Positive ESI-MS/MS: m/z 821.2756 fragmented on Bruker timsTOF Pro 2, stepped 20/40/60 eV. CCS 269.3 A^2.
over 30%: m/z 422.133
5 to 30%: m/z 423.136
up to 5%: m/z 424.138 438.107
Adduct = [2M+Na]+
Formula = C20H21N3O6
